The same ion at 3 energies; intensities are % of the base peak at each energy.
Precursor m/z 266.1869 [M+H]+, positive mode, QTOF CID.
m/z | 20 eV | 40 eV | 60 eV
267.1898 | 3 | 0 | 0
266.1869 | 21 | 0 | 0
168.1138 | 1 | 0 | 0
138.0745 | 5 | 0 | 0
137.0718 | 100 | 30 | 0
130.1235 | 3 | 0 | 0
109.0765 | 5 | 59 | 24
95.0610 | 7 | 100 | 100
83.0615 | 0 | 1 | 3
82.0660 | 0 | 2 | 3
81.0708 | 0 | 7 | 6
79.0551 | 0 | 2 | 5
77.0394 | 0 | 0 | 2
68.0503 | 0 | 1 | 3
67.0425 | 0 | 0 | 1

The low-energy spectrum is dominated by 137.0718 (C7H9N2O+), the high-energy spectrum by 95.0610 (C5H7N2+).
Fragments	137.0718 C7H9N2O+; 109.0765 C6H9N2+; 95.0610 C5H7N2+
Formula	C14H23N3O2
Smiles	CN(C(=O)CCc1ccn(C)n1)C1CCC(O)CC1
Name	N-methyl-3-(1-methyl-1H-pyrazol-3-yl)-N-[(1r,4r)-4-hydroxycyclohexyl]propanamide
